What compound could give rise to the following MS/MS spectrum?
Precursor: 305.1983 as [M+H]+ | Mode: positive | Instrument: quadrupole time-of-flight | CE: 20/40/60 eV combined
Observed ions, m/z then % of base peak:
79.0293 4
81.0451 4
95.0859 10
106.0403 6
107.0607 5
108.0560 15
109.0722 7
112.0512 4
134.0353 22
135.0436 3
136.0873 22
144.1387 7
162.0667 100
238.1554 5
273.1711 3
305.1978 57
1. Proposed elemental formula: C16H24N4O2
2. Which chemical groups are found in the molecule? methoxy; urea; pyrimidine
3. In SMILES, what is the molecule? COCCC1(CNC(=O)Nc2cnc(C3CC3)nc2)CCC1
